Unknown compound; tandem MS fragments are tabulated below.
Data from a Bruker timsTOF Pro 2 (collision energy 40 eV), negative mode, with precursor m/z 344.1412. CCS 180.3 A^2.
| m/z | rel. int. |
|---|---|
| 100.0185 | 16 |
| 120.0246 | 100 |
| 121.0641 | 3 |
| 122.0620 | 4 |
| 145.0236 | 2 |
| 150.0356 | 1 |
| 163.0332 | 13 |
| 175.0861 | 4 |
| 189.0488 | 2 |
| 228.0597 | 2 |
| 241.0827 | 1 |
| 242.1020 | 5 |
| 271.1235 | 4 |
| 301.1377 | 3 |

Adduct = [M-H]-
Formula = C18H20FN3O3
Smiles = C1(C2CCN(C(=O)c3ccc(F)c(C#N)c3)CC2)OCCC1C(N)=O
Name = (2R,3S)-2-[1-(3-cyano-4-fluorobenzoyl)piperidin-4-yl]oxolane-3-carboxamide
